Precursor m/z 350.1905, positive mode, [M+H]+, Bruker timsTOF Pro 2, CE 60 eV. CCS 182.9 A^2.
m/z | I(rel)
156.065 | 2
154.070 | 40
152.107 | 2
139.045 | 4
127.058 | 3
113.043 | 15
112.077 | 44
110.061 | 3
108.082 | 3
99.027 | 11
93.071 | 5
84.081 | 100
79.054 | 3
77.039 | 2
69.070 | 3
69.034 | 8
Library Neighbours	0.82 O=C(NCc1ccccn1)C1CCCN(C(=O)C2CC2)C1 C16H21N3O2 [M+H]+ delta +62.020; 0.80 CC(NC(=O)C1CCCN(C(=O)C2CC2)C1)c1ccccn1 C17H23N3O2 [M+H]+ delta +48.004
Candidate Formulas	C18H27N3O2S (+2.4 ppm), C16H32NO3PS (-2.4 ppm), C13H27F4N3OS (+6.1 ppm), C19H28NO3P (+7.3 ppm); 38 CHNOPSFCl formulas within 10 ppm
Formula	C18H27N3O2S
Diagnostic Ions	84.081 = tetrahydropyridinium (piperidine type)
Smiles	CC(C)(C)c1csc(CNC(=O)C2CCCN(C(=O)C3CC3)C2)n1
Name	N-[(4-tert-butyl-1,3-thiazol-2-yl)methyl]-1-cyclopropanecarbonylpiperidine-3-carboxamide
